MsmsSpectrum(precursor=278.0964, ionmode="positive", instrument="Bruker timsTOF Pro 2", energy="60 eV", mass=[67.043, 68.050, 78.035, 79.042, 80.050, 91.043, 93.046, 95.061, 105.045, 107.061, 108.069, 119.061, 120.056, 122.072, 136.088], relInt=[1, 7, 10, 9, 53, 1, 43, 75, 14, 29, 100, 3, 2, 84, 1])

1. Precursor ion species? [M+H]+
2. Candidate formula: C13H15N3O2S
3. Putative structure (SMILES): CN(C)c1ccncc1NS(=O)(=O)c1ccccc1
